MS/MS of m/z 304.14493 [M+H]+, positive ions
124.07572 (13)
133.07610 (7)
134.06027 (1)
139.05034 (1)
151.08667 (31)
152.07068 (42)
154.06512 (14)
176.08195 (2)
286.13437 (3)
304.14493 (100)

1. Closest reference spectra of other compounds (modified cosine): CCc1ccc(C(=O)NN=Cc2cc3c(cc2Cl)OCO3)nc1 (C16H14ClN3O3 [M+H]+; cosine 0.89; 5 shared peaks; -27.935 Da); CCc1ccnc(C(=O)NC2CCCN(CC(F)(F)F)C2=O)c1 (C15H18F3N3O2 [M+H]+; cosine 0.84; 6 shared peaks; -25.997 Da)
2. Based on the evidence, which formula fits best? C19H17N3O
3. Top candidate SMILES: CCc1ccc(C(=O)NN=Cc2cccc3ccccc23)nc1
4. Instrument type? Orbitrap ID-X
5. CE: NCE 20
